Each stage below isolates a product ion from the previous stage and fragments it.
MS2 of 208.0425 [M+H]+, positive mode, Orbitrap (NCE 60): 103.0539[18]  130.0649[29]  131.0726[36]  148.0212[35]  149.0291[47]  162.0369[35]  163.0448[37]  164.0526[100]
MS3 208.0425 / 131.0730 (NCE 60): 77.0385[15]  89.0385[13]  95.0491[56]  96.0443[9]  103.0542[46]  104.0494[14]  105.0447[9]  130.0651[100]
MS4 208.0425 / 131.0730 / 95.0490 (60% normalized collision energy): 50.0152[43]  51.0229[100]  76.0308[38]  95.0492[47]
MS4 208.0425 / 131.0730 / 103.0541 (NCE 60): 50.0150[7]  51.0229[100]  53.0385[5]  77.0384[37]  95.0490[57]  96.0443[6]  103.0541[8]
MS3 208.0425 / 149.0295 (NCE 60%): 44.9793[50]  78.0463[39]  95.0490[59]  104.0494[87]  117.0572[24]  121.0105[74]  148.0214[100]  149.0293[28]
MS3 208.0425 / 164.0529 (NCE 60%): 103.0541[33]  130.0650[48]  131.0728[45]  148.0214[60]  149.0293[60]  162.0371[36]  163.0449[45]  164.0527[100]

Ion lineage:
C10H10NO2S+, minus C2H3O2 gives C8H7NS+
C10H10NO2S+, minus CO2 gives C9H10NS+
What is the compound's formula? C10H9NO2S
Which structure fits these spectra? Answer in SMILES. Cc1ccc2c(C)c(C(=O)O)sc2n1
